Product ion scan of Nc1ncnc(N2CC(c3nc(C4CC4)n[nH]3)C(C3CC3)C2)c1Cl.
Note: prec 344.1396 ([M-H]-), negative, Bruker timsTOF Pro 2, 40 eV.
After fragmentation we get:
| m/z | intensidad | asignación |
| :-: | :-: | :-: |
| 92.024 | 5 | C4H2N3- |
| 107.037 | 3 | C4H3N4- |
| 121.065 | 27 | C6H7N3- |
| 122.073 | 3 | C6H8N3- |
| 143.011 | 3 |  |
| 147.081 | 9 |  |
| 172.088 | 2 | C10H10N3- |
| 186.104 | 20 | C11H12N3- |
| 188.119 | 100 | C11H14N3- |
| 215.129 | 5 | C12H15N4- |
| 308.165 | 6 | C16H18N7- |
| 344.140 | 6 | C16H19ClN7- |
Collision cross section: 189.1
